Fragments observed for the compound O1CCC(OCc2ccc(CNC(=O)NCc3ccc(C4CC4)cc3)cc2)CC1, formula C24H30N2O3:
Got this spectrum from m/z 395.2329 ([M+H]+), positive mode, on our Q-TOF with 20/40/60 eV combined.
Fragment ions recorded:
91.0545 26 C7H7+; 93.0702 4 C7H9+; 103.0547 2 C8H7+; 105.0702 3 C8H9+; 115.0545 5 C9H7+
116.0625 11 C9H8+; 120.0812 7 C8H10N+; 129.0702 5 C10H9+; 131.0861 100 C10H11+; 146.0605 3 C9H8NO+
250.1597 6; 276.1390 3 C19H18NO+; 293.1655 37 C19H21N2O+
CCS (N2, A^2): 209.4
